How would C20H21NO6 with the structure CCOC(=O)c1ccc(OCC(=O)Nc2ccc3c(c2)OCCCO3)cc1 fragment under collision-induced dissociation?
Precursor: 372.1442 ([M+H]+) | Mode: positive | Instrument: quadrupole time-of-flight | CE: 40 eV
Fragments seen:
> 30 %: m/z 207.0891 [C11H13NO3+]; 206.0813 [C11H12NO3+]; 178.0870 [C10H12NO2+]; 165.0791 [C9H11NO2+]; 163.0760 [C10H11O2+]; 148.0398 [C8H6NO2+]; 120.0449 [C7H6NO+]; 109.0527 [C6H7NO+]
5–30 %: m/z 179.0710 [C10H11O3+]; 150.0557 [C8H8NO2+]; 137.0474 [C7H7NO2+]; 121.0293 [C7H5O2+]; 107.0494 [C7H7O+]; 103.0184 [C7H3O+]; 92.0499 [C6H6N+]
